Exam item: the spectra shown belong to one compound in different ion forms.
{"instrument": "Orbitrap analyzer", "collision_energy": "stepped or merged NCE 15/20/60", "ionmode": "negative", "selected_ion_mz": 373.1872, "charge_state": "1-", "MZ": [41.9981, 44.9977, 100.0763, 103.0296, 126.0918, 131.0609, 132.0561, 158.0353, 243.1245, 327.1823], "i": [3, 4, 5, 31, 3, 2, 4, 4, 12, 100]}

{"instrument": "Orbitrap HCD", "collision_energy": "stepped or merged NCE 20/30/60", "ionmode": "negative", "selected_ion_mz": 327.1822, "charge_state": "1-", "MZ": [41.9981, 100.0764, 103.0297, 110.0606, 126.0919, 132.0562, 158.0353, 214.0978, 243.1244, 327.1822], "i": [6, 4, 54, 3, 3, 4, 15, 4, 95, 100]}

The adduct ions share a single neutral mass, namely 328.1890 from 373.1872 as [M+HCOO]-, 328.1895 from 327.1822 as [M-H]-.
Empirical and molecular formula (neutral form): C18H24N4O2. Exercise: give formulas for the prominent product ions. from the [M+HCOO]- precursor, 327.1823 C18H23N4O2-, 243.1245 C13H15N4O-, 158.0353 C8H4N3O-, 103.0296 C6H3N2-, 100.0763 C5H10NO-. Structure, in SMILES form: CCC(C)C(=O)N1CCCC(C(=O)NCc2ccnc(C#N)c2)C1.
